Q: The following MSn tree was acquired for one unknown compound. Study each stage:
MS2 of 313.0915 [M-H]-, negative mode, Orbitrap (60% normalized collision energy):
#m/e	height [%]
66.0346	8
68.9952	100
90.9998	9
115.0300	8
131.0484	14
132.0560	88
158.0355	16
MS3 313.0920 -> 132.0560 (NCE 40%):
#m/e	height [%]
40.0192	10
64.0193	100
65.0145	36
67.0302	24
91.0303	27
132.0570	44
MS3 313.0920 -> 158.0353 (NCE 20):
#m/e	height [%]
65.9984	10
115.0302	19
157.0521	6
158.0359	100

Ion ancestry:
C13H12F3N4O2- -(C6H6F3NO2)-> C7H6N3-
C13H12F3N4O2- -(C5H8F3NO)-> C8H4N3O-
Q: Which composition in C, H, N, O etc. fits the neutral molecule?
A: C13H13F3N4O2
Q: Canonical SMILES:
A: Nc1ccn2ncc(C(=O)N3CCOC(C(F)(F)F)C3)c2c1
